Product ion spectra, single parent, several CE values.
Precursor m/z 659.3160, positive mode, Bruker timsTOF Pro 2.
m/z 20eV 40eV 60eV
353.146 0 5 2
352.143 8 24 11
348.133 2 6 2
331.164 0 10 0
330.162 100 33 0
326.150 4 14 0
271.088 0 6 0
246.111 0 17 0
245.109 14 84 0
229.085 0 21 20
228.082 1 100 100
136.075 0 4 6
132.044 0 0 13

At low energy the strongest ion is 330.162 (C18H21FN3O2+), but at high energy 228.082 (C14H11FNO+) outgrows it.
Determine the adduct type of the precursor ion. [2M+H]+
Formula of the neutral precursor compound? C18H20FN3O2
SMILES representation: C(=O)(NCc1cccc(NC(=O)c2cccc(F)c2)c1)NC(C)C
Title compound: 3-fluoro-N-[3-({[(propan-2-yl)carbamoyl]amino}methyl)phenyl]benzamide
